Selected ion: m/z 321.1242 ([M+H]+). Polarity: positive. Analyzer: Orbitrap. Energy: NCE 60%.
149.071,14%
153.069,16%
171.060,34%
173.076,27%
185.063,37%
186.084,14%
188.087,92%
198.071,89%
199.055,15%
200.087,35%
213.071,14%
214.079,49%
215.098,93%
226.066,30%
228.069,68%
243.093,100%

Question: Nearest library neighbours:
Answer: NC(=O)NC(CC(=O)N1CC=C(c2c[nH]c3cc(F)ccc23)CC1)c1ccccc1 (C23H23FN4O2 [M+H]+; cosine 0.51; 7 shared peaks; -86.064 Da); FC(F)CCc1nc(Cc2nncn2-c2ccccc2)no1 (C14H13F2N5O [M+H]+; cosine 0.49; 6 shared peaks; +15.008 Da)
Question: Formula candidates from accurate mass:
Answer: C16H17FN2O4 (-1.0 ppm), C11H18ClFN6O2 (+1.7 ppm), C9H23ClFN4O3P (-3.5 ppm), C9H14F2N8O3 (+3.8 ppm), C13H18F2N2O5 (-4.5 ppm); 28 CHNOPSFCl formulas within 5 ppm
Question: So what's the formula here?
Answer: C16H17FN2O4
Question: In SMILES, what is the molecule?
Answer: COC(=O)C1C(c2cccc(F)c2)c2c([nH][nH]c2=O)CC1(C)O
Question: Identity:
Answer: methyl 4-(3-fluorophenyl)-3,6-dihydroxy-6-methyl-4,5,6,7-tetrahydro-1H-indazole-5-carboxylate
